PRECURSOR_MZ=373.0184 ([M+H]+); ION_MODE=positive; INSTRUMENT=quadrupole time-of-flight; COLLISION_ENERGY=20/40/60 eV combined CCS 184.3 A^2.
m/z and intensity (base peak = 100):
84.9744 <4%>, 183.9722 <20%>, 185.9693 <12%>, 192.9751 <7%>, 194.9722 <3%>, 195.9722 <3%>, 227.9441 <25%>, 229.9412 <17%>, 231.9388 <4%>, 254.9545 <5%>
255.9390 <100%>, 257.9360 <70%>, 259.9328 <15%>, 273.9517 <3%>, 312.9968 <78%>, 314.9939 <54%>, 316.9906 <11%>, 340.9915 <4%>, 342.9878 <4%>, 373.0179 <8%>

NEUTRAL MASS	372.0102
PRECURSOR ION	C15H15Cl2N2O3S+
FRAGMENTS	312.9968 C13H11Cl2N2OS+; 255.9390 C10H4Cl2NOS+; 227.9441 C9H4Cl2NS+
FORMULA	C15H14Cl2N2O3S
RDBE	9
GROUPS	ester, amide, methoxy, benzene ring, thiazole, aryl chloride
SMILES	COC(=O)C(C)(C)NC(=O)c1csc(-c2ccc(Cl)cc2Cl)n1
